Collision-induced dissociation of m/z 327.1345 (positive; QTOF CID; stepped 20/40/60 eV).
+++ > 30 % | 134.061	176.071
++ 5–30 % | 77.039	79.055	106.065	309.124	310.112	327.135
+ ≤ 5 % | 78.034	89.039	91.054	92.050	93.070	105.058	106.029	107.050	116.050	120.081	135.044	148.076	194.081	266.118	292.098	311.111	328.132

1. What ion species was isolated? [M+H]+
2. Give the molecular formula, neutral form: C18H18N2O4
3. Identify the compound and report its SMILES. NC(=O)c1cccc(COC(=O)c2cc3c([nH]c2=O)CCCC3)c1
